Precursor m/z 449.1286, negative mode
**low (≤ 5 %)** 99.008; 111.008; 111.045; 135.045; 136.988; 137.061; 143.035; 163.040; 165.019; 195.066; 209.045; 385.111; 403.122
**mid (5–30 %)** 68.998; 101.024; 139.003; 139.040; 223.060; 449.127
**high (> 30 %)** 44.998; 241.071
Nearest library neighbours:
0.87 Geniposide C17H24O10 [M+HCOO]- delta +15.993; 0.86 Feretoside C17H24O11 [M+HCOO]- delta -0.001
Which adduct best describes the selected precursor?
[M+HCOO]-
What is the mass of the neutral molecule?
404.1319
Which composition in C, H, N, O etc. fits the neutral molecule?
C17H24O11
Main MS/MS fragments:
241.071 C11H13O6-; 223.060 C11H11O5-; 139.040 C7H7O3-; 139.003 C6H3O4-; 111.008 C5H3O3-; 101.024 C4H5O3-; 68.998 C3HO2-; 44.998 CHO2-
To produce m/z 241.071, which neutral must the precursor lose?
C7H12O7
Natural-product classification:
Terpenoids / Monoterpenoids
SMILES:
C1=C(C(=O)OC)C2(O)C(=O)CC(C)C2C(OC2OC(CO)C(O)C(O)C2O)O1
Compound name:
Hastatoside
Most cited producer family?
Verbenaceae
MS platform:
Orbitrap ID-X
Collision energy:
NCE 15/20/60 merged
